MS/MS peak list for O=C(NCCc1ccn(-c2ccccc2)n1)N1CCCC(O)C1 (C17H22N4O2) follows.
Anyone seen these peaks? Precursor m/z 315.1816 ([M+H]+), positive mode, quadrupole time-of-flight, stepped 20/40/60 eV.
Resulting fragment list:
# Strong (>30%)
171.093 [C11H11N2+] 214.098 [C12H12N3O+]
# Medium (5-30%)
84.082 [C5H10N+] 102.092 [C5H12NO+] 315.183 [C17H23N4O2+]
# Weak (<5%)
91.055 117.063 118.066 128.071 [C6H10NO2+] 130.066 144.081
